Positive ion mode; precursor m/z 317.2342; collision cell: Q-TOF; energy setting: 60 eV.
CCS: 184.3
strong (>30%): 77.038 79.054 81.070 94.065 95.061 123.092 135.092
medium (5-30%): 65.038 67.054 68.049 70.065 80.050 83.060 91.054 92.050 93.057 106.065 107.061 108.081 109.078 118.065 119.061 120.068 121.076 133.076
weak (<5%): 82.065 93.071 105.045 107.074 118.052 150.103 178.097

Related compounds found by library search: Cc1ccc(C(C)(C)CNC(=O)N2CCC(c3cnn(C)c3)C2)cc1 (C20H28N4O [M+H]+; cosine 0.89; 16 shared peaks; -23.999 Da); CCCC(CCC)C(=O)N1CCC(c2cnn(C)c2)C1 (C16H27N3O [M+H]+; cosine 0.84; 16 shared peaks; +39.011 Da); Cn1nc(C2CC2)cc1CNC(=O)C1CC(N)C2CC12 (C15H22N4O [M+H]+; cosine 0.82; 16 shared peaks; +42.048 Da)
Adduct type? [M+H]+
Monoisotopic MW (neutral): 316.2263
Formulas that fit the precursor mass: C18H28N4O (+1.9 ppm), C8H26F2N10O (+3.2 ppm), C13H28F4N4 (+6.1 ppm), C11H25FN10 (+6.8 ppm); 10 CHNOPSFCl formulas within 10 ppm
Chemical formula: C18H28N4O
Elemental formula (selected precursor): C18H29N4O+
Which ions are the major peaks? 135.092 C8H11N2+, 123.092 C7H11N2+, 108.081 C7H10N+, 95.061 C5H7N2+, 94.065 C6H8N+, 81.070 C6H9+, 79.054 C6H7+, 77.038 C6H5+
Annotated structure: Cn1cc(C2CCN(C(=O)NCC3(C4CCC4)CCC3)C2)cn1
